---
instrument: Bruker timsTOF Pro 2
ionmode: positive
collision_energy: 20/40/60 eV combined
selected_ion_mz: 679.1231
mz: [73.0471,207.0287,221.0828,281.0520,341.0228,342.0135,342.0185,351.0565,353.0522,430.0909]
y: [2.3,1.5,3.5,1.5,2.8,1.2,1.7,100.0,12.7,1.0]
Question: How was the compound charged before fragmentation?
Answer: [2M+Na]+
Question: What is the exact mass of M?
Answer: 328.0664
Question: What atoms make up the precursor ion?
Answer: C24H32N8NaO6S4+
Question: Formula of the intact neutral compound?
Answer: C12H16N4O3S2
Question: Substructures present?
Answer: tertiary amine; sulfonamide; piperazine; thiophene; pyrimidine
Question: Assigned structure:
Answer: O=S(C)(=O)N1CCN(Cc2nc3ccsc3c(=O)[nH]2)CC1
Question: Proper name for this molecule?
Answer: 2-[(4-methanesulfonylpiperazin-1-yl)methyl]-3H,4H-thieno[3,2-d]pyrimidin-4-one
